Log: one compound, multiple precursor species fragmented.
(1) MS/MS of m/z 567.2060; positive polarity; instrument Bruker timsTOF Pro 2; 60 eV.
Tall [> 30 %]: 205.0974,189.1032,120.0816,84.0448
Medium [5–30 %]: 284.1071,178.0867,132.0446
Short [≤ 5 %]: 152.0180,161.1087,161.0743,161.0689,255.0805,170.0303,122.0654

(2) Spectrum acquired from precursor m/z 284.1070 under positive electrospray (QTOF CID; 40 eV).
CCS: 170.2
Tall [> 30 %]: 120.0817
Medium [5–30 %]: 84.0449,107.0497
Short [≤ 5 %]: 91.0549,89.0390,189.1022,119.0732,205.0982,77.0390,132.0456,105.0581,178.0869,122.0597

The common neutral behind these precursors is 283.0994 from 567.2060 as [2M+H]+, 283.0997 from 284.1070 as [M+H]+.
Formula	C12H17N3O3S
Fragments	from the [2M+H]+ precursor, 189.1032 C11H13N2O+; 161.1087 C10H13N2+; 132.0446 C8H6NO+; 84.0448 C4H6NO+
Smiles	CNS(=O)(=O)c1ccc(CNC(=O)N2CCC2)cc1
Name	N-{[4-(methylsulfamoyl)phenyl]methyl}azetidine-1-carboxamide
